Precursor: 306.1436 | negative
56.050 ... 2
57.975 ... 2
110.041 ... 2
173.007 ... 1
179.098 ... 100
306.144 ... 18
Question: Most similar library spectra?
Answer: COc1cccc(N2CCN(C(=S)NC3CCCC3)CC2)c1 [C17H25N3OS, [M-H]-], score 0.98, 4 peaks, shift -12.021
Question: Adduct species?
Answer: [M-H]-
Question: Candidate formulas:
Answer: C16H22FN3S (-3.2 ppm), C10H21F4N3O3 (-3.3 ppm), C9H22N7O3P (-4.2 ppm); 12 CHNOPSFCl formulas within 5 ppm
Question: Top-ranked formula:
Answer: C16H22FN3S
Question: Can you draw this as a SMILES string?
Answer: C1CN(C(=S)NC2CCCC2)CCN1c1ccc(F)cc1
Question: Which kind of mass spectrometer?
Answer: Orbitrap ID-X
Question: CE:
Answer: NCE 30
